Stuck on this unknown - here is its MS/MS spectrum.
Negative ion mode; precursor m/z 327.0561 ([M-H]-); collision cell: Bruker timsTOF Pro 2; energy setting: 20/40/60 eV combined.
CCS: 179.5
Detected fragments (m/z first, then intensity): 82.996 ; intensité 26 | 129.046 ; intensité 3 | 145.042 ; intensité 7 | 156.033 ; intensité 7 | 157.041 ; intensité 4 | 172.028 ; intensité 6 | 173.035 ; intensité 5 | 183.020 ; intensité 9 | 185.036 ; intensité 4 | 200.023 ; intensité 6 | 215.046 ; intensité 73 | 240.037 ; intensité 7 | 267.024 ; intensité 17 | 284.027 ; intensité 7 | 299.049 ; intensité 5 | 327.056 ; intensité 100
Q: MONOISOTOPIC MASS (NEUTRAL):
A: 328.0630
Q: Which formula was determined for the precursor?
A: C15H11N4O3S-
Q: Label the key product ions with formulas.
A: 185.036 C10H5N2O2-; 183.020 C10H3N2O2-; 173.035 C9H5N2O2-; 172.028 C9H4N2O2-; 157.041 C9H5N2O-; 156.033 C9H4N2O-; 129.046 C8H5N2-; 82.996 C4H3S-
Q: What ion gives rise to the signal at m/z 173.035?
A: C9H5N2O2-
Q: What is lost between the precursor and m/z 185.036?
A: C5H6N2OS
Q: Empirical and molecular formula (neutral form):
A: C15H12N4O3S
Q: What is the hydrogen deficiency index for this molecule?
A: 12
Q: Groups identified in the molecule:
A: ester; amide; methoxy; benzene ring; thiophene
Q: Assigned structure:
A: COC(=O)c1cn(-c2cccc(NC(=O)c3cccs3)c2)nn1
